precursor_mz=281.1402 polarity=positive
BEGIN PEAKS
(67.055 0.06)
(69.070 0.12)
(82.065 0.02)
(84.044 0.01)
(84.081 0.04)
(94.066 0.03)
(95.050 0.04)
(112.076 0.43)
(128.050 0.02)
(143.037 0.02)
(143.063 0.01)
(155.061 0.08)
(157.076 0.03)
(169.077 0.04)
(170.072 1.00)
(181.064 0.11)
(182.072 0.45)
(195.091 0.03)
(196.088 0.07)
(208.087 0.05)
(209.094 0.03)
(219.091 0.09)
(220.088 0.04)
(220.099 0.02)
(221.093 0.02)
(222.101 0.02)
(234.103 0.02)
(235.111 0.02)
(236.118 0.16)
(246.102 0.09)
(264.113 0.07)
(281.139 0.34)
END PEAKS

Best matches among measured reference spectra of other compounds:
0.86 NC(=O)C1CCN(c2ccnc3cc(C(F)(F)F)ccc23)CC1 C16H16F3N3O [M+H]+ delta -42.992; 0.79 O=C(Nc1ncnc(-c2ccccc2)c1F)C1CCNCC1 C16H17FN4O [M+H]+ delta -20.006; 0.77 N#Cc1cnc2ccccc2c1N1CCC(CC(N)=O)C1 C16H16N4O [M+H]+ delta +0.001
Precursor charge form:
[M+H]+
Empirical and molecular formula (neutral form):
C16H16N4O
Loss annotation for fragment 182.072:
C5H9NO
Ring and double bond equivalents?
11
Substructures:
amide; nitrile; benzene ring; pyridine; piperidine
What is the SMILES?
N#Cc1cnc2ccccc2c1N1CCC(C(N)=O)CC1
MS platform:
Bruker timsTOF Pro 2
Collision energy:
40 eV
CCS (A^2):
164.8
